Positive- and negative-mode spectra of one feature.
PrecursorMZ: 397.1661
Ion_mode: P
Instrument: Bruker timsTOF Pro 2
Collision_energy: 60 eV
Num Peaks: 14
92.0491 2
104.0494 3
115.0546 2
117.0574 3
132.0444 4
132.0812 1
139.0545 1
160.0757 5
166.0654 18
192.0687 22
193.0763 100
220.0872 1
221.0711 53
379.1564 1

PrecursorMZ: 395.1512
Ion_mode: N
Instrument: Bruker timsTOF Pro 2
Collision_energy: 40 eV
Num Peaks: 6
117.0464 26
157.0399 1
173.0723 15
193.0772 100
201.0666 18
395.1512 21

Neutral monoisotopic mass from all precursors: 396.1588 from 397.1661 as [M+H]+, 396.1585 from 395.1512 as [M-H]-.
{"formula": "C24H20N4O2", "fragments": "from the [M+H]+ precursor, 221.0711 C14H9N2O+; 193.0763 C13H9N2+; 192.0687 C13H8N2+; 166.0654 C12H8N+; 160.0757 C10H10NO+", "smiles": "O=C(Nc1cccc(N2CCCC2=O)c1)c1ccc(-n2cnc3ccccc32)cc1"}
